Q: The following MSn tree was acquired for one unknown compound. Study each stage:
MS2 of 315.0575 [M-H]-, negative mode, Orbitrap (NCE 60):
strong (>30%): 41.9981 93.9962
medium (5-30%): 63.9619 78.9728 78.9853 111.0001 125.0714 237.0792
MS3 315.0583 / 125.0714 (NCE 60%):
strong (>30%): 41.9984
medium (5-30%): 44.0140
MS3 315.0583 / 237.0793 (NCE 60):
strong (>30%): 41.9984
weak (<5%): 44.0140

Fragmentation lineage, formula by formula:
C13H16ClN2O3S-, minus C7H7ClO2S gives C6H9N2O-
C13H16ClN2O3S-, minus CH2O2S gives C12H14ClN2O-
{"formula": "C13H17ClN2O3S", "smiles": "C1C(NC(=O)c2cccc(Cl)c2)CCCN1S(C)(=O)=O"}
